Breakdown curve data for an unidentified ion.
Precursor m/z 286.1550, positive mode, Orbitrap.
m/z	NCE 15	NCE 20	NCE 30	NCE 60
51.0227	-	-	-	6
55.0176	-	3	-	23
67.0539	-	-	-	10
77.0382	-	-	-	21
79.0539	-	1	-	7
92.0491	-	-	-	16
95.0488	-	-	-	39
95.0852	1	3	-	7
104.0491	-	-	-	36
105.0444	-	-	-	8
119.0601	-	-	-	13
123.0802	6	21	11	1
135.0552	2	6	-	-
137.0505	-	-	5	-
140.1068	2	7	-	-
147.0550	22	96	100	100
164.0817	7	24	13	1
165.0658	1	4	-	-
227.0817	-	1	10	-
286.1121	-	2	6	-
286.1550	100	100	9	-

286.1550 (C16H20N3O2+) is most intense at low collision energy but is overtaken by 147.0550 (C8H7N2O+) at high collision energy.
- How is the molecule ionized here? [M+H]+
- What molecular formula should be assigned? C16H19N3O2
- Propose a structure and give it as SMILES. Nc1noc2cc(CNC(=O)C3CC34CCCC4)ccc12
